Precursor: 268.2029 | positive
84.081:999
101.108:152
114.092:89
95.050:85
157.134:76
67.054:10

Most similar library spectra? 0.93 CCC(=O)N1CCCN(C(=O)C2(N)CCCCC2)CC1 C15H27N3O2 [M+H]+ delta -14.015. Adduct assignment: [M+H]+. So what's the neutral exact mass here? 267.1947. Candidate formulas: C11H26FN3O3 (-0.7 ppm), C7H25N9S (+1.0 ppm), C14H25N3O2 (+3.5 ppm), C7H22FN9O (+9.3 ppm); 5 CHNOPSFCl formulas within 10 ppm. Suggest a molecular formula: C14H25N3O2. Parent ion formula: C14H26N3O2+. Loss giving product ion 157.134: C6H9NO. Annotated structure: CCC(=O)N1CCCN(C(=O)C2(N)CCCC2)CC1. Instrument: Bruker timsTOF Pro 2. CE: 40 eV.
